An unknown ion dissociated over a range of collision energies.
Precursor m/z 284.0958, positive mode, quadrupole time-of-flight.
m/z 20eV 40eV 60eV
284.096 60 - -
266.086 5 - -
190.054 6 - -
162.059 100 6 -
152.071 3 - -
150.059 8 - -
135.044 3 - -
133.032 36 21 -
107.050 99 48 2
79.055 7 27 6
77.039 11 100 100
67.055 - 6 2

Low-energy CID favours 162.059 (C6H12NO2S+), whereas high-energy CID favours 77.039 (C6H5+).
adduct: [M+H]+
formula: C13H17NO4S
smiles: O=S1(=O)CCC(NC(=O)COc2ccccc2)CC1
